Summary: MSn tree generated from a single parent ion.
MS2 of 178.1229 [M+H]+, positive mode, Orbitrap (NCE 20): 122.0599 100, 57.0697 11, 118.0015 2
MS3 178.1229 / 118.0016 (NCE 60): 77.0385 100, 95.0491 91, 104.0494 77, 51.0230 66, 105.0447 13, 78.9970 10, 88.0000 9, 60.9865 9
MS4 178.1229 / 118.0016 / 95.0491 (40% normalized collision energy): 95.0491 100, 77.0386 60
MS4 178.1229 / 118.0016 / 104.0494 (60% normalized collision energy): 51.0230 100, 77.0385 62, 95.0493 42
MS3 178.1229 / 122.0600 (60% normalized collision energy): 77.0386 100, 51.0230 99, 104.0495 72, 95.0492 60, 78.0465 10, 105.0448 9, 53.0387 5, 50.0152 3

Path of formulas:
C11H16NO+, minus C4H8 gives C7H8NO+
Q: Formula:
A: C11H15NO
Q: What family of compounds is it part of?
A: Benzene and substituted derivatives
Q: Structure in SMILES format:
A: CC(C)(C)[N+]([O-])=Cc1ccccc1
Q: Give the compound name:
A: n-tert-butyl-alpha-phenylnitrone
